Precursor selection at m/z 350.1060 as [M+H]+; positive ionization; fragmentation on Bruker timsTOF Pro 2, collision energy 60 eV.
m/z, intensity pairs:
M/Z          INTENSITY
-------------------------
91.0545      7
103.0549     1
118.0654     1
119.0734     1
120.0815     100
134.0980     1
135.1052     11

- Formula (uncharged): C17H19NO5S
- Report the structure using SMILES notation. CCc1ccccc1N(C)S(=O)(=O)c1ccc(OCC(=O)O)cc1
- What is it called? 2-{4-[(2-ethylphenyl)(methyl)sulfamoyl]phenoxy}acetic acid
